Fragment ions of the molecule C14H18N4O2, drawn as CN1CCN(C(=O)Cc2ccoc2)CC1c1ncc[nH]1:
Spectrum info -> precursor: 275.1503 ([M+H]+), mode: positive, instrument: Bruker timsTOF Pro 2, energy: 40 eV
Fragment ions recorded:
- WEAK [0-5%]: 166.086, 164.069, 136.077, 83.059
- MEDIUM [5-30%]: 177.103, 109.029, 97.076, 84.068, 70.065, 69.045
- STRONG [30-100%]: 207.113, 99.092, 98.084, 81.033
Ion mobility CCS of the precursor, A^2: 156.9
